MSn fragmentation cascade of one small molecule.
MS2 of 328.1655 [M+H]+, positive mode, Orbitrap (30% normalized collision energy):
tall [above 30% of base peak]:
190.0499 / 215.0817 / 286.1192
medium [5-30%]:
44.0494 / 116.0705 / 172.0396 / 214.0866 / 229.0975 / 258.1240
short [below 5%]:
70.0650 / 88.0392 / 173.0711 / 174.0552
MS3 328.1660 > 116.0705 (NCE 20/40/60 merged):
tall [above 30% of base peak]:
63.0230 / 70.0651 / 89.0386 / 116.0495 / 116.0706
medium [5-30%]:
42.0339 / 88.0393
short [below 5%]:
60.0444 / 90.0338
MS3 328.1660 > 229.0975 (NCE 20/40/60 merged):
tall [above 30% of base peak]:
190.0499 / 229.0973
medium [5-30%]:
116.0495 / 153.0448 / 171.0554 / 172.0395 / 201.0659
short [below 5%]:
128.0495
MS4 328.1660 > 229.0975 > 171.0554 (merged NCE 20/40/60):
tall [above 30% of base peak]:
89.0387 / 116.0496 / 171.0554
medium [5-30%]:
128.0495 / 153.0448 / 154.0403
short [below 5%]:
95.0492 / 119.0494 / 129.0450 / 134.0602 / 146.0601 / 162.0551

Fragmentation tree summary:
C18H22N3O3+ -(C5H9NO)-> C13H13N2O2+ -(C3H6O)-> C10H7N2O+
{"formula": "C18H21N3O3", "smiles": "CCCOc1nc2ccccc2cc1C(=O)N1CCCNC(=O)C1"}
